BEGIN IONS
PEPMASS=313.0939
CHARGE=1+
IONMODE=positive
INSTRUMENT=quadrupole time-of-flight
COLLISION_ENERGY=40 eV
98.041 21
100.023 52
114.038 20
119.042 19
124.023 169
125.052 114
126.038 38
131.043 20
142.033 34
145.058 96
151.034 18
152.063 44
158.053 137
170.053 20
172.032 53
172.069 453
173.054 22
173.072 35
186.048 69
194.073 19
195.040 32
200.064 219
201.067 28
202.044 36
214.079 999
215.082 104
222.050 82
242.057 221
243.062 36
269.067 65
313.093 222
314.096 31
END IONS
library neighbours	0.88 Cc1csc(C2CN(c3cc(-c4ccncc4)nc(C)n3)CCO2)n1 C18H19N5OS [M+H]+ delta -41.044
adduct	[M+H]+
neutral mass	312.0856
candidate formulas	C15H12N4O4 (+2.5 ppm), C13H14F2N4OS (+3.2 ppm), C15H20O3S2 (+4.0 ppm), C10H10F2N8O2 (-9.1 ppm); 56 CHNOPSFCl formulas within 10 ppm
formula	C13H14F2N4OS
smiles	Cc1csc(C2CN(c3cc(C(F)F)ncn3)CCO2)n1
